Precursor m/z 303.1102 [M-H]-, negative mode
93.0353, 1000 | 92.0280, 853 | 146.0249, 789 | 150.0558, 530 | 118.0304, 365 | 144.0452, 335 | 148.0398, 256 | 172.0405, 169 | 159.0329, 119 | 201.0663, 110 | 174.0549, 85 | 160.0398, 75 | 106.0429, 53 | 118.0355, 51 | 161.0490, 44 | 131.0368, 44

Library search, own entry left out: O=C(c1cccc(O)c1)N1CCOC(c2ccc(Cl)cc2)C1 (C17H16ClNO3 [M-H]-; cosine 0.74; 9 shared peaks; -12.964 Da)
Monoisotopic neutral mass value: 304.1172
Chemical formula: C14H16N4O4
Substructures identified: carboxylic acid; amide; benzene ring
Structure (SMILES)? CN(Cc1cn(C)nn1)C(=O)c1cccc(OCC(=O)O)c1
Which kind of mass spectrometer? Bruker timsTOF Pro 2
Which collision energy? 60 eV
Collision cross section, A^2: 166.6
